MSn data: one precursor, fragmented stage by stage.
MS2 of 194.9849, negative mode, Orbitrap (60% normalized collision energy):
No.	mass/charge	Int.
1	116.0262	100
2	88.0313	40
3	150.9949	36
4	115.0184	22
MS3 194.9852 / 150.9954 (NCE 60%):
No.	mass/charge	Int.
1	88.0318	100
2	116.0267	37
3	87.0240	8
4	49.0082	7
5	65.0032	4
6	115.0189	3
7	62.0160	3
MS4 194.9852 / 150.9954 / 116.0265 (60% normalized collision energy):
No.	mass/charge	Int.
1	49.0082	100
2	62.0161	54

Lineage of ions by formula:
C9H4ClO3-, minus CO2 gives C8H4ClO-, minus Cl gives C8H4O-
Adduct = [M-H]-
Formula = C9H5ClO3
Smiles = O=C(O)c1c(Cl)oc2ccccc12
